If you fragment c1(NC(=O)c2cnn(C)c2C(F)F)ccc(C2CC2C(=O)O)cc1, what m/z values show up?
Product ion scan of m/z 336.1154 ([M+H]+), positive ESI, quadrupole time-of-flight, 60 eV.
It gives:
(85.0313;277)
(89.0389;202)
(109.0389;141)
(109.0438;169)
(115.0549;274)
(139.0317;315)
(155.0587;202)
(156.0461;154)
(159.0376;1000)
(178.0674;213)
(183.0666;51)
(190.0669;95)
(232.0714;213)
(235.0673;213)
(260.0849;167)
Collision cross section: 181.6
